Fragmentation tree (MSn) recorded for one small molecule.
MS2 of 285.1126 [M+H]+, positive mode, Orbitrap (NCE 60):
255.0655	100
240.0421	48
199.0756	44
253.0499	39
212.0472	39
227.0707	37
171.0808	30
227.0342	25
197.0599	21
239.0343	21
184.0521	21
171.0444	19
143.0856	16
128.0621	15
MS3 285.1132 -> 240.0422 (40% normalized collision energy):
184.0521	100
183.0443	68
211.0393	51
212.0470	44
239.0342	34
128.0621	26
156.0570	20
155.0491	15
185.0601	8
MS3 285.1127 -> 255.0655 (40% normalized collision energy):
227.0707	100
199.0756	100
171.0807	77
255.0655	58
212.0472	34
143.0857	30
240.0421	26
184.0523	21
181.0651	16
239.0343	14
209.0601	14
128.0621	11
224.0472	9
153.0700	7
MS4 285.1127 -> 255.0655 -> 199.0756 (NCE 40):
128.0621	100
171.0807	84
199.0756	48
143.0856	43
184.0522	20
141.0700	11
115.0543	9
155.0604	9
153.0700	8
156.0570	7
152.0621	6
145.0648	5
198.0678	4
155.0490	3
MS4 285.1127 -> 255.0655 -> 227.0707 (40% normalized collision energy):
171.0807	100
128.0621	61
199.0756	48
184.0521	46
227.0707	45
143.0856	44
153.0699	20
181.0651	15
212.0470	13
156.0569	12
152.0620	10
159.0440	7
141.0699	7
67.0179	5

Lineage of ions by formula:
C17H17O4+ -(C3H9)-> C14H8O4+
C17H17O4+ -(C2H6)-> C15H11O4+ -(C2O2)-> C13H11O2+
C17H17O4+ -(C2H6)-> C15H11O4+ -(CO)-> C14H11O3+
Formula	C17H16O4
Smiles	C=CC(C)(C)c1c2ccoc2c(OC)c2oc(=O)ccc12
Name	Benahorin
Reported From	Ruta pinnata
